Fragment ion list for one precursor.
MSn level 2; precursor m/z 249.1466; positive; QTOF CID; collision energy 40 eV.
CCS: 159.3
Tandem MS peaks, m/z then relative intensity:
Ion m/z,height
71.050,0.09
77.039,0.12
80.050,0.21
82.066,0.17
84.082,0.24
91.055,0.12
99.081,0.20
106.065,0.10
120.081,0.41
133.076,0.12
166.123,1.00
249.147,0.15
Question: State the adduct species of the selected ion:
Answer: [M+H]+
Question: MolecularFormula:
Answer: C11H16N6O
Question: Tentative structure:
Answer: CCOCC1CCN(c2ccc3nnnn3n2)C1
